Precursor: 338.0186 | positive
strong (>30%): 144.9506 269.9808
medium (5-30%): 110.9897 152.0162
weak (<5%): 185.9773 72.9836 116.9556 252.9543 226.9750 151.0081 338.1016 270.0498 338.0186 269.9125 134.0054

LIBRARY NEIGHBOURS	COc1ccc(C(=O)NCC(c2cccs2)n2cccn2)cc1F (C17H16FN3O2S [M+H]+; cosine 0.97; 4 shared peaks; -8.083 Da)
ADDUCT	[M+H]+
NEUTRAL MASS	337.0110
FORMULA	C14H12ClN3OS2
SMILES	O=C(NCC(c1cccs1)n1cccn1)c1ccc(Cl)s1
INSTRUMENT	Orbitrap ID-X
COLLISION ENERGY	stepped or merged NCE 15/20/60
